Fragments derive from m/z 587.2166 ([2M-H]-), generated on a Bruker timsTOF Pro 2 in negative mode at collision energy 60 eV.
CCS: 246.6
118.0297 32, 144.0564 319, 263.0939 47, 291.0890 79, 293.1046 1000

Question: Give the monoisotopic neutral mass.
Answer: 294.1117
Question: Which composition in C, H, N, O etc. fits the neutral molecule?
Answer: C16H14N4O2
Question: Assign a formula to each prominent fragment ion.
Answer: 293.1046 C16H13N4O2-; 263.0939 C15H11N4O-; 144.0564 C8H6N3-
Question: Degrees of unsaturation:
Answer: 12
Question: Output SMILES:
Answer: O=C(Nc1cccc(CO)c1)c1cccc(-c2ncn[nH]2)c1
